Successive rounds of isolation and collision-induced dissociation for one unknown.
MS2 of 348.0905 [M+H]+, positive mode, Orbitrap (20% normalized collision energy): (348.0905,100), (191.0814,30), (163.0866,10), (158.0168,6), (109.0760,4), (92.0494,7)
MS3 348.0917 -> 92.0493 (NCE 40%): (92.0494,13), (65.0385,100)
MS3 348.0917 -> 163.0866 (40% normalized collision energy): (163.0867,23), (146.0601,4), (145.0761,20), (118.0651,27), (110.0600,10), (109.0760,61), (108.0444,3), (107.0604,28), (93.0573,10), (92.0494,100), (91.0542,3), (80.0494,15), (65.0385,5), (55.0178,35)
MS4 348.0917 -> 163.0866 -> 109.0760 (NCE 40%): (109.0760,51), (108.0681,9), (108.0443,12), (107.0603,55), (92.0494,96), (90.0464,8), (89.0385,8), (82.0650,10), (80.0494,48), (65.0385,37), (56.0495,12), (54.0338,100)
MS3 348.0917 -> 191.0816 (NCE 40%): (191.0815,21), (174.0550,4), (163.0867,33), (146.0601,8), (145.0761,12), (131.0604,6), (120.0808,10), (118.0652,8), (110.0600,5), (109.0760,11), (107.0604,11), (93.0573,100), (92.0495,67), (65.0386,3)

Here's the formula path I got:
C17H16ClFN3O2+ -(C11H10ClFN2O2)-> C6H6N+
C17H16ClFN3O2+ -(C8H5ClFNO)-> C9H11N2O+ -(C3H2O)-> C6H9N2+
C17H16ClFN3O2+ -(C7H5ClFN)-> C10H11N2O2+
State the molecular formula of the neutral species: C17H15ClFN3O2
Structure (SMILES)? O=C(NCc1cccnc1)C1CC(=O)N(c2ccc(Cl)c(F)c2)C1
What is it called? EiM08-09420
